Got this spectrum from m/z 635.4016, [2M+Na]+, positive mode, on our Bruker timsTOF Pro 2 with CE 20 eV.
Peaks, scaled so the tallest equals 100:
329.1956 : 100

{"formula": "C16H26N4O2", "precursor_ion": "C32H52N8NaO4+", "fragments": "329.1956 C16H26N4NaO2+"}
